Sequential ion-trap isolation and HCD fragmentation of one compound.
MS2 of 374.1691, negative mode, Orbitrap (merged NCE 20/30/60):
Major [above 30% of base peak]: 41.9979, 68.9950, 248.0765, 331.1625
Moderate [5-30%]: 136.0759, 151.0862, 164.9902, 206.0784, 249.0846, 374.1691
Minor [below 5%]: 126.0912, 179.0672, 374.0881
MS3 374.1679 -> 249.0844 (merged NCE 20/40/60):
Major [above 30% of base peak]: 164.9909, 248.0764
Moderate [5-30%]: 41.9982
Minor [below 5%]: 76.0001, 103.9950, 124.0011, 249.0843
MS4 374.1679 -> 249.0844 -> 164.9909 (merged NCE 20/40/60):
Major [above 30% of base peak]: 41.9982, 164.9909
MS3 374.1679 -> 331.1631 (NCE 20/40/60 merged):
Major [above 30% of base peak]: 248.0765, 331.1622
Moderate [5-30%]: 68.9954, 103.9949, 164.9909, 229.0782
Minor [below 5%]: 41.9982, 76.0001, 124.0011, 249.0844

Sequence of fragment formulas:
C17H23F3N3O3- -(CHNO)-> C16H22F3N2O2-
{"adduct": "[M-H]-", "formula": "C17H24F3N3O3", "smiles": "O=C(NC1(C(F)(F)F)NC(=O)N(C2CCCCC2)C1=O)C1CCCCC1"}
